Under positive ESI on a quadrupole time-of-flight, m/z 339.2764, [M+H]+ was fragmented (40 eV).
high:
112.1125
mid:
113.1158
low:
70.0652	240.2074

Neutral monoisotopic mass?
338.2682
Determine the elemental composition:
C18H34N4O2
Informative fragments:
70.0652 = pyrrolinium (proline/pyrrolidine immonium)
Name:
N-tert-butyl-4-(1-propylpyrrolidine-2-amido)piperidine-1-carboxamide
Which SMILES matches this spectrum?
CCCN1CCCC1C(=O)NC1CCN(C(=O)NC(C)(C)C)CC1
